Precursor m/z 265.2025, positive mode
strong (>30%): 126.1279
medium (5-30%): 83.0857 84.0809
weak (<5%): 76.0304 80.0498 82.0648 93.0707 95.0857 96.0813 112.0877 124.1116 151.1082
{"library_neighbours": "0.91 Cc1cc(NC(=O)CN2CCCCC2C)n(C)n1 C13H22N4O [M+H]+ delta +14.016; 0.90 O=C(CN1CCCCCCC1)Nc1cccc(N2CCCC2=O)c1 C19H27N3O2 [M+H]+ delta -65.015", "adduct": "[M+H]+", "neutral_mass": "264.1950", "candidate_formulas": "C14H24N4O (+0.8 ppm), C11H25FN4O2 (-3.5 ppm), C13H28O5 (+5.9 ppm), C13H29ClN2O (-6.1 ppm), C7H21FN10 (+6.6 ppm); 6 CHNOPSFCl formulas within 10 ppm", "formula": "C14H24N4O", "fragments": "126.1279 C8H16N+; 84.0809 C5H10N+; 83.0857 C6H11+", "groups": "amide; tertiary amine; pyrazole; long alkyl chain", "smiles": "Cc1cc(NC(=O)CN2CCCCCCC2)n(C)n1", "name": "2-(azocan-1-yl)-N-(1,3-dimethyl-1H-pyrazol-5-yl)acetamide", "instrument": "Bruker timsTOF Pro 2", "collision_energy": "60 eV", "ccs": "166.6"}
